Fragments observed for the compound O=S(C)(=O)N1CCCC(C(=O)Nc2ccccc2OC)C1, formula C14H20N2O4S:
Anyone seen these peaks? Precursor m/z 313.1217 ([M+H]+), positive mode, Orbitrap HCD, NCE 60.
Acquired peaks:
intense [30-100%]: 84.0804 [C5H10N+] 162.0582 [C6H12NO2S+]. moderate [5-30%]: 83.0726 [C5H9N+] 108.0110 [C2H6NO2S+] 124.0754 [C7H10NO+]. faint [0-5%]: 55.0540 [C4H7+] 56.0492 [C3H6N+] 82.0648 [C5H8N+].
